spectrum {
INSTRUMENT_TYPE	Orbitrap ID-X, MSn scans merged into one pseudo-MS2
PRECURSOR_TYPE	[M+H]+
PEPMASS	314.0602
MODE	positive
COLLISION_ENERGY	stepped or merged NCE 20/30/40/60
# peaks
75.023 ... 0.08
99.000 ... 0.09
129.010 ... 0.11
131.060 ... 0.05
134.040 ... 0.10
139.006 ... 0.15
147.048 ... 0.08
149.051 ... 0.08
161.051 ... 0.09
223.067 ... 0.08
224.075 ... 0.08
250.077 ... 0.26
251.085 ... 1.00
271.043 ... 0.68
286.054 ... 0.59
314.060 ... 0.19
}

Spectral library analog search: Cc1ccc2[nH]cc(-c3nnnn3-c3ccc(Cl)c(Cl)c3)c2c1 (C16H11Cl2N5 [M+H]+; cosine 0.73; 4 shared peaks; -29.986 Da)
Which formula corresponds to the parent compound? C15H9ClFN5
Functional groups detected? benzene ring; indole; aryl fluoride; aryl chloride
What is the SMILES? Fc1ccc2[nH]cc(-c3nnnn3-c3ccc(Cl)cc3)c2c1
What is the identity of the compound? 3-[1-(4-chlorophenyl)-1H-tetraazol-5-yl]-5-fluoro-1H-indole
